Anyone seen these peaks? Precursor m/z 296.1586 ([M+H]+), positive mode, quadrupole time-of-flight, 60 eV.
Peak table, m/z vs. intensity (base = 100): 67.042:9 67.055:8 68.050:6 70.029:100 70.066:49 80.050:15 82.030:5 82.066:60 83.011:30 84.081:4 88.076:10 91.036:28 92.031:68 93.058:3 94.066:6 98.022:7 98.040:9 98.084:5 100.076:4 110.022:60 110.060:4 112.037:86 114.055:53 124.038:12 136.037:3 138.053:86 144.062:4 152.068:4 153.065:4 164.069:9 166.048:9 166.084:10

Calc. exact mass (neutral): 295.1508. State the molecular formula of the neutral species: C12H20F3N3O2. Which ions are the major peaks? 138.053 C5H7F3N+, 112.037 C3H5F3N+, 92.031 C3H4F2N+, 82.066 C5H8N+, 70.029 C3H4NO+. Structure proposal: O=C(N1CCOCC1)N1CCCC(NCC(F)(F)F)C1.
